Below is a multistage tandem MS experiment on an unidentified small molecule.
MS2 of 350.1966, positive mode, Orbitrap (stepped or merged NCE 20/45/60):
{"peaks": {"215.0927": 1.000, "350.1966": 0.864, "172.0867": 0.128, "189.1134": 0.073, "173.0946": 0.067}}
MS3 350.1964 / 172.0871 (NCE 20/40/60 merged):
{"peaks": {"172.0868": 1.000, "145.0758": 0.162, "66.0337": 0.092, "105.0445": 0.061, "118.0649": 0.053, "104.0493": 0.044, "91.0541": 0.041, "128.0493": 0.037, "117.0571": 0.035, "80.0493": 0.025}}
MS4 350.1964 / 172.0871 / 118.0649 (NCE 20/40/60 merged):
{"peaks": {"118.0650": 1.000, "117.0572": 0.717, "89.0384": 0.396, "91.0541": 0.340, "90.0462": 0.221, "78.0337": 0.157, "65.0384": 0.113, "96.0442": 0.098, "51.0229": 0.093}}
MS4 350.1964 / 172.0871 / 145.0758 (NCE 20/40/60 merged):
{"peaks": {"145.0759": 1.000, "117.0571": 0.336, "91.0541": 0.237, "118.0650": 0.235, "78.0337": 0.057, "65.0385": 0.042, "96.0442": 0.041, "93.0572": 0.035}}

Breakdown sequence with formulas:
C20H24N5O+, minus C10H14N2O gives C10H10N3+, minus C2H2N2 gives C8H8N+
C20H24N5O+, minus C10H14N2O gives C10H10N3+, minus CHN gives C9H9N2+
What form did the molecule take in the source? [M+H]+. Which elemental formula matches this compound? C20H23N5O. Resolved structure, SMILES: Cn1nc(-c2cccnc2)cc1CNC(=O)NCCCc1ccccc1.
